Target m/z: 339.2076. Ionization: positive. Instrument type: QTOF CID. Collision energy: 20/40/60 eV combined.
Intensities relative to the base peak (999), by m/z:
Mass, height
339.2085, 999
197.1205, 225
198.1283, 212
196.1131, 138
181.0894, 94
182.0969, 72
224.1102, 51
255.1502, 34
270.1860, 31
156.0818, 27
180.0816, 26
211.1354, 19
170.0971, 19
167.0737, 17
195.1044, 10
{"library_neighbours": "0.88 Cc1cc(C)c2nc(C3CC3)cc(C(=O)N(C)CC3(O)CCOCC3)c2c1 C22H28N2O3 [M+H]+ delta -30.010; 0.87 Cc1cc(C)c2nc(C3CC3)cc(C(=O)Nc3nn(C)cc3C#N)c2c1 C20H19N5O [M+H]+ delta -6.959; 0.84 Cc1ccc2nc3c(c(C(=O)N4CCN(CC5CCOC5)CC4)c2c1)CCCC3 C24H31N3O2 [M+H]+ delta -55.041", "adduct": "[M+H]+", "candidate_formulas": "C15H32Cl2N4 (-0.2 ppm), C21H26N2O2 (+2.6 ppm), C18H30ClF3 (+4.5 ppm), C16H24F2N6 (-8.1 ppm), C11H30N8S2 (-9.3 ppm); 30 CHNOPSFCl formulas within 10 ppm", "formula": "C21H26N2O2", "rdbe": "10", "smiles": "Cc1cc(C)c2nc(C3CC3)cc(C(=O)N(C)CC3CCCO3)c2c1", "name": "2-cyclopropyl-N,6,8-trimethyl-N-[(oxolan-2-yl)methyl]quinoline-4-carboxamide"}
